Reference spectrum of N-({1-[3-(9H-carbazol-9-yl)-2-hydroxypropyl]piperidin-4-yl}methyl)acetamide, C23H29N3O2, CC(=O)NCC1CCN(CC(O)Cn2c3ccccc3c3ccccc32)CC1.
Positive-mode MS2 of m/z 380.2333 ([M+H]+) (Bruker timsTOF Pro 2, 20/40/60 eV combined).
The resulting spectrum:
98.097 [5]
110.097 [9]
152.063 [4]
153.069 [4]
169.134 [10]
180.082 [100]
204.082 [3]
205.089 [3]
206.097 [14]
213.161 [10]
321.197 [5]
380.234 [96]
CCS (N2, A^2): 184.9
